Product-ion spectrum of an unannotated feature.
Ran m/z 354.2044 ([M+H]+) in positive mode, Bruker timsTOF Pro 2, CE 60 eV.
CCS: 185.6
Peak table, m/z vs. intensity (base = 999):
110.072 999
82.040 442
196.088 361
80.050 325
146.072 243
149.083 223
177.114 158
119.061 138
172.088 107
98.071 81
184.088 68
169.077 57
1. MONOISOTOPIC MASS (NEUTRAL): 353.1964
2. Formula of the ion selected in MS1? C18H24N7O+
3. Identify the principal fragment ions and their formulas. 196.088 C12H10N3+; 177.114 C9H13N4+; 149.083 C7H9N4+; 146.072 C8H8N3+; 119.061 C7H7N2+; 110.072 C5H8N3+; 82.040 C3H4N3+; 80.050 C5H6N+
4. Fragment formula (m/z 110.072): C5H8N3+
5. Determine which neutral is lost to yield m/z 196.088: C6H14N4O
6. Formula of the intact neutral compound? C18H23N7O
7. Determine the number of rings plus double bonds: 11
8. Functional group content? methoxy, tertiary amine, pyridine, pyrrolidine, imidazole
9. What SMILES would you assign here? C(C)n1ncnc1CN1CC(OC)CC1c1nc(-c2cccnc2)c[nH]1
